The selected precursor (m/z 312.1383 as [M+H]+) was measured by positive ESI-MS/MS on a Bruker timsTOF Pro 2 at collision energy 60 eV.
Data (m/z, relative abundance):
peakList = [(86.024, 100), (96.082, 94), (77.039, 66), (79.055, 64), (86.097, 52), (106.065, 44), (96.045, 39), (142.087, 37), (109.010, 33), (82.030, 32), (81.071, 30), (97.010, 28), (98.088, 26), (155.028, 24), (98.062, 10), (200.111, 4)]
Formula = C14H21N3O3S
Smiles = c1ccsc1C(CC(=O)N1CC(O)C(CC)C1)NC(N)=O
